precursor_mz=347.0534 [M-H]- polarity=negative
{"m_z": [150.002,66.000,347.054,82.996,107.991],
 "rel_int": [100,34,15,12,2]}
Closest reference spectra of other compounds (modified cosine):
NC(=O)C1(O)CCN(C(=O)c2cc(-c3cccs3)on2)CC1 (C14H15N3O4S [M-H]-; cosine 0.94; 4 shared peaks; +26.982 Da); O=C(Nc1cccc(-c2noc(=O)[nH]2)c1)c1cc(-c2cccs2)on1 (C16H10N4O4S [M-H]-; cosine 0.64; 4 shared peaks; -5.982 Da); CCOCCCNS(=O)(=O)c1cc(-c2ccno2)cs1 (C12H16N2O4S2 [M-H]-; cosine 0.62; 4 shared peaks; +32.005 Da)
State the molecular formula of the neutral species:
C16H16N2O3S2
Composition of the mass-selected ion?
C16H15N2O3S2-
Structure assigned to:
4-methanesulfonyl-2-methyl-N-{[5-(thiophen-2-yl)-1,3-oxazol-2-yl]methyl}aniline
Structure, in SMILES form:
Cc1cc(S(C)(=O)=O)ccc1NCc1ncc(-c2cccs2)o1
Instrument:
Bruker timsTOF Pro 2
Which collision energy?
20/40/60 eV combined
Collision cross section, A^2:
187.8
